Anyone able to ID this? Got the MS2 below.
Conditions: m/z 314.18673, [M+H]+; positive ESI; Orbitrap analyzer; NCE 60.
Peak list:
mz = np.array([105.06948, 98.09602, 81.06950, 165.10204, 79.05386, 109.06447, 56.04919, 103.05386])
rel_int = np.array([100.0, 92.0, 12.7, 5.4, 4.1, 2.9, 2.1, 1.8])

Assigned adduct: [M+H]+. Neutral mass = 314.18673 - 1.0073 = 313.1795 Da.
We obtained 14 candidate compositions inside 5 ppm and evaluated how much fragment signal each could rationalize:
C18H23N3O2 +1.4 ppm, 100%
C15H24FN3O3 -2.3 ppm, 100%
C16H28NO3P -3.9 ppm, 98%
C13H24ClN7 +4.1 ppm, 99%
Result: C18H23N3O2 (+1.4 ppm, RDBE 9). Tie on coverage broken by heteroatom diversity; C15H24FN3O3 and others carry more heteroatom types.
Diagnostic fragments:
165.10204 C9H13N2O+, loss of C9H11NO
105.06948 C8H9+, loss of C10H15N3O2
98.09602 C6H12N+, loss of C12H12N2O2
81.06950 C6H9+, loss of C12H15N3O2
79.05386 C6H7+, loss of C12H17N3O2
It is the C18H23N3O2 compound drawn as Cc1noc(C2(NC(=O)Cc3ccccc3C)CCCCC2)n1.
